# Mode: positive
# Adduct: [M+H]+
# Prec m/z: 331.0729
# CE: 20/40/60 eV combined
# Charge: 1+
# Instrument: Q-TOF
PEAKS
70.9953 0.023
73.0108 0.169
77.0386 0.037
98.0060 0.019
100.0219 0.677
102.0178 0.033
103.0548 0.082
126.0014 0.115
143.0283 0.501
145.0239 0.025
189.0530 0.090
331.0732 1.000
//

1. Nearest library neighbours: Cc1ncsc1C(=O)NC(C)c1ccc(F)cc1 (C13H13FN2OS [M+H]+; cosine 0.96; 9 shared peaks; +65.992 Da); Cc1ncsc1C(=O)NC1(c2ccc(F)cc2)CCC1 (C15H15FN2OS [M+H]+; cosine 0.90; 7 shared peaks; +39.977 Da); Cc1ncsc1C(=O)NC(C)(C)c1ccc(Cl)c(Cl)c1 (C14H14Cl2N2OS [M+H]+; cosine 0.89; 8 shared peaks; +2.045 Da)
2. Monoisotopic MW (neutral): 330.0650
3. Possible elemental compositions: C12H7F5N6 (+1.2 ppm), C11H14F4N2O3S (-1.5 ppm), C14H13F3N2O2S (+1.9 ppm), C13H24Cl2OS2 (+3.2 ppm), C13H15FN2O5S (-8.9 ppm); 99 CHNOPSFCl formulas within 10 ppm
4. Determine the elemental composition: C14H13F3N2O2S
5. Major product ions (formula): 189.0530 C9H8F3O+, 100.0219 C4H6NS+, 77.0386 C6H5+
6. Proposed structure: N(C(=O)c1scnc1C)C(C)c1ccc(OC(F)(F)F)cc1
